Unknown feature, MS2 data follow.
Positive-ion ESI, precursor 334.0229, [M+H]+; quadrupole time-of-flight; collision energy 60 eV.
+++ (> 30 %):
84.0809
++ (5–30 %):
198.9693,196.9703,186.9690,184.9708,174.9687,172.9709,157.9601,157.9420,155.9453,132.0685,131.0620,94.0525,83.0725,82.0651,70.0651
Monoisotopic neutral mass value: 333.0147. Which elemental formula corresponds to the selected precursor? C11H17BrN3O2S+. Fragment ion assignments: 184.9708 C6H6BrN2+; 155.9453 C5H3BrN+; 84.0809 C5H10N+. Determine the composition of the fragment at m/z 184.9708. C6H6BrN2+. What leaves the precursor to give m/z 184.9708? C5H11NO2S. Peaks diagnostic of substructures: 70.0651 = pyrrolinium (proline/pyrrolidine immonium). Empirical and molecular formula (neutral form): C11H16BrN3O2S. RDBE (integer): 5. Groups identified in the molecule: aniline nitrogen, sulfonamide, pyridine, pyrrolidine, aryl bromide. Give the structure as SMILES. CS(=O)(=O)N1CCCC1CNc1ccc(Br)cn1.
